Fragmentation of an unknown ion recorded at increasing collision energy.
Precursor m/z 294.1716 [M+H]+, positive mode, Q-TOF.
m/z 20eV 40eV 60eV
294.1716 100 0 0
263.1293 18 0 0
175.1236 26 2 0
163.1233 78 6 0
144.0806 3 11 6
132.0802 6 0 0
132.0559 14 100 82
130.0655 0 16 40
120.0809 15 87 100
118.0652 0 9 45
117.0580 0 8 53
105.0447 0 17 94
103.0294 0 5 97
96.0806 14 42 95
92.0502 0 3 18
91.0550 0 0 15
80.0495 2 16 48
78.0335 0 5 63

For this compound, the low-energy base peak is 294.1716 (C17H20N5+) and the high-energy base peak is 120.0809 (C8H10N+).
Assigned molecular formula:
C17H19N5
What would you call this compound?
2-({[(2R,3S)-1-methyl-2-(pyridin-3-yl)pyrrolidin-3-yl]methyl}amino)pyridine-3-carbonitrile
Annotated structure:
CN1CCC(CNc2ncccc2C#N)C1c1cccnc1
